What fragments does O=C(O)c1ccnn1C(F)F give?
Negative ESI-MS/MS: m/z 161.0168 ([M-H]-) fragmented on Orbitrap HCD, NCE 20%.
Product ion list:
s over 30% | 90.0156, 117.0265
m 5 to 30% | 50.0031, 70.0093, 161.0161
